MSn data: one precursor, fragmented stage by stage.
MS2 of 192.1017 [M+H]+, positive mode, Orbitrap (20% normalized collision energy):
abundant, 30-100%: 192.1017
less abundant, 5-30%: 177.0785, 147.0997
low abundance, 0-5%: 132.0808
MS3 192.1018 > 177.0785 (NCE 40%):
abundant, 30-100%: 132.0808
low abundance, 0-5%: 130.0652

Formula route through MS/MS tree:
C11H14NO2+ -(CH3)-> C10H11NO2+
Formula	C11H13NO2
Smiles	CN1CCc2cc(CC(=O)O)ccc21
